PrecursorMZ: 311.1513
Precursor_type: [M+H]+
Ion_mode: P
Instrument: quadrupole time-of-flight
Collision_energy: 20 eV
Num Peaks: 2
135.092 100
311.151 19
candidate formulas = C8H20FN8O2P (+3.0 ppm), C17H18N4O2 (+3.4 ppm), C17H26OS2 (+4.9 ppm); 32 CHNOPSFCl formulas within 10 ppm
formula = C17H18N4O2
smiles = Cn1ncc2c1CCCC2NC(=O)COc1ccccc1C#N
name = 2-(2-cyanophenoxy)-N-(1-methyl-4,5,6,7-tetrahydro-1H-indazol-4-yl)acetamide
